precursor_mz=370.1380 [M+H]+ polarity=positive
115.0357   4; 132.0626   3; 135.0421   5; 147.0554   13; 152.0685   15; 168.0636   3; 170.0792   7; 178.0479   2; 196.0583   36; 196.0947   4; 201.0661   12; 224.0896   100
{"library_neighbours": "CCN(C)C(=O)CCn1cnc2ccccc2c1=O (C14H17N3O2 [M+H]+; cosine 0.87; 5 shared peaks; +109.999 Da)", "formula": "C17H18F3N3O3", "fragments": "224.0896 C9H13F3NO2+; 201.0661 C11H9N2O2+; 196.0583 C7H9F3NO2+; 152.0685 C6H9F3N+; 147.0554 C8H7N2O+", "smiles": "O=C(CCn1cnc2ccccc2c1=O)N1CCCC(O)(C(F)(F)F)C1", "instrument": "Bruker timsTOF Pro 2", "collision_energy": "40 eV", "ccs": "180.0"}
